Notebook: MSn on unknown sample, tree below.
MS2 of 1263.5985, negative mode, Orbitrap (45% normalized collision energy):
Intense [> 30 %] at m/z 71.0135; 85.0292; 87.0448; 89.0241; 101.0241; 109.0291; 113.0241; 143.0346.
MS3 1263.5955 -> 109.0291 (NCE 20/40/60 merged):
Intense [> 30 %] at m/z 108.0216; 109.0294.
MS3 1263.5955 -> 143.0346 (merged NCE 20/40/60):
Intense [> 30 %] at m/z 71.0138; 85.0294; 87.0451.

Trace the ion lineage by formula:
C60H95O28- -(C54H88O24)-> C6H7O4-
Q: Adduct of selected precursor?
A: [M-H]-
Q: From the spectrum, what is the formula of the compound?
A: C60H96O28
Q: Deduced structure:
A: CC(=O)OC1C(OC(=O)C(C)C)C2(CO)C(CC1(C)C)C1=CCC3C4(C)CCC(OC5OC(C)C(OC6OC(C(=O)O)C(O)C(OC7OC(CO)C(O)C(O)C7OC7OC(CO)C(O)C(O)C7O)C6O)C(O)C5O)C(C)(C)C4CCC3(C)C1(C)C(O)C2O
